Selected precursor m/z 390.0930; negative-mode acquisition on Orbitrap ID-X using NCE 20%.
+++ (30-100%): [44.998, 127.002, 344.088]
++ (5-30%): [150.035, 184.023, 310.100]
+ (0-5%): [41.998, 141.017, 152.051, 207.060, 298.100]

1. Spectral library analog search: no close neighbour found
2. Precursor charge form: [M+HCOO]-
3. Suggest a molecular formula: C17H16FN3O2S
4. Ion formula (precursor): C18H17FN3O4S-
5. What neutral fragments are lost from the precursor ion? CH2O2 (formic acid from the adduct) to 344.088
6. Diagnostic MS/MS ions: 41.998 = cyanate
7. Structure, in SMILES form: Cn1nccc1-c1ccc(CNC(=O)CSc2ccc(F)cc2)o1
